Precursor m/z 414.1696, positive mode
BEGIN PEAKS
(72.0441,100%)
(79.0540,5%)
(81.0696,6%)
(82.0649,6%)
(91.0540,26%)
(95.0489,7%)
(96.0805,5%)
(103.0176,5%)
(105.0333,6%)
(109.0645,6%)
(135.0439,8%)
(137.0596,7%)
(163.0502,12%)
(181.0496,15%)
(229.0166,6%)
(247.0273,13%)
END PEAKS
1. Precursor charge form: [M+H]+
2. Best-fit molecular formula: C18H27N3O6S
3. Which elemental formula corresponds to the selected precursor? C18H28N3O6S+
4. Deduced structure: COC(=O)c1ccc(OC)c(S(=O)(=O)NCC2CCN(C(=O)N(C)C)CC2)c1
5. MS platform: Orbitrap ID-X
6. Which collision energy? NCE 60
